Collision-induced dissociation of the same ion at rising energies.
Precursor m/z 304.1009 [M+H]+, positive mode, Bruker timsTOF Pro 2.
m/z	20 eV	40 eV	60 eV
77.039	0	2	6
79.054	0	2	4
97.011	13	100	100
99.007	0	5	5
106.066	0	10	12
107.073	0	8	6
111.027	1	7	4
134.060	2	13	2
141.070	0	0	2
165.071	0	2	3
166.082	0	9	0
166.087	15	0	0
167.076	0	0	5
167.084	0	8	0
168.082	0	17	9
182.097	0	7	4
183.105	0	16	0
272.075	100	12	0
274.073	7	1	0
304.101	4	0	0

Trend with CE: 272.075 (C15H14NO2S+) dominant early, 97.011 (C5H5S+) dominant late.
{"fragments": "272.075 C15H14NO2S+; 166.087 C9H12NO2+; 134.060 C8H8NO+; 106.066 C7H8N+; 97.011 C5H5S+", "formula": "C16H17NO3S", "name": "methyl 4-methyl-3-[3-(thiophen-2-yl)propanamido]benzoate", "smiles": "COC(=O)c1ccc(C)c(NC(=O)CCc2cccs2)c1"}
